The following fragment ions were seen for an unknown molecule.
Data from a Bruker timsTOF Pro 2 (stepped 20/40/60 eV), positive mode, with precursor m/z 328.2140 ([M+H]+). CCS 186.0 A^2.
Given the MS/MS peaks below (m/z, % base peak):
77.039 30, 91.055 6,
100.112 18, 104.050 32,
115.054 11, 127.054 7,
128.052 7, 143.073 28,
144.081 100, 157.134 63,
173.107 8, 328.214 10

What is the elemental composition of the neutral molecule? C18H25N5O. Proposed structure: c1c(C(C)NCC(=O)N2CCCCCC2)nnn1-c1ccccc1.
